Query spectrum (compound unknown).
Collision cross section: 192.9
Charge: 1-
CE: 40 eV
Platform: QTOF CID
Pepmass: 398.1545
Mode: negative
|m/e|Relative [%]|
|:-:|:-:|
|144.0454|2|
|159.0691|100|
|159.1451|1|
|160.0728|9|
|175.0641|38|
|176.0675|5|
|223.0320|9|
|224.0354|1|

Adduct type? [M-H]-
How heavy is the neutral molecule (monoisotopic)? 399.1617
Ion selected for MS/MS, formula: C21H24N3O3S-
m/z 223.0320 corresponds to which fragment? C13H7N2S-
Which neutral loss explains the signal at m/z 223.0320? C8H17NO3
Suggest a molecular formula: C21H25N3O3S
Enter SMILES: c1(S(=O)(=O)N2CC(C)CN(C)c3ccccc32)ccc2c(c1)C(C)(C)C(=O)N2
